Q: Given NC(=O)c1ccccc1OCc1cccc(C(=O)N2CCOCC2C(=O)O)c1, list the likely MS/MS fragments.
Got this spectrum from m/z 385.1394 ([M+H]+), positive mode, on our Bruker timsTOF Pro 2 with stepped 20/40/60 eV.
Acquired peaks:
| m/z | rel. int. |
|---|---|
| 86.0608 | 2 |
| 91.0546 | 52 |
| 119.0497 | 100 |
| 121.0287 | 2 |
| 134.0604 | 8 |
| 135.0444 | 7 |
| 172.0762 | 12 |
| 202.0868 | 9 |
| 237.0551 | 4 |
| 248.0924 | 41 |
| 254.0819 | 16 |
| 255.0744 | 5 |
| 272.0925 | 3 |
| 322.1081 | 6 |
| 340.1194 | 6 |
| 385.1405 | 5 |
Ion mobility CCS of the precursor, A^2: 183.2
